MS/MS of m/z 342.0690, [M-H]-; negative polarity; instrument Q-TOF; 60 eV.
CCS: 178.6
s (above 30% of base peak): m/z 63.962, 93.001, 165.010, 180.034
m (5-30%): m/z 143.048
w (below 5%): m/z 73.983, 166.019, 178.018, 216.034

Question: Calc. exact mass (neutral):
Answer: 343.0757
Question: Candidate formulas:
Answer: C14H18ClN3O3S (+1.6 ppm), C12H9N9O4 (-4.3 ppm), C8H19ClN7O2PS (+4.6 ppm), C8H18F4N3O3PS (+5.9 ppm), C9H15F6N3O2S (-7.7 ppm); 95 CHNOPSFCl formulas within 10 ppm
Question: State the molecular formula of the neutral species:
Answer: C14H18ClN3O3S
Question: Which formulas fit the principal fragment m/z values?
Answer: 216.034 C11H7ClN3-, 180.034 C8H7ClN3-, 178.018 C8H5ClN3-, 93.001 C2H5O2S-, 63.962 O2S-
Question: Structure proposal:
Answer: CC(C)S(=O)(=O)C(C)C(=O)Nc1nc2cc(Cl)ccc2n1C
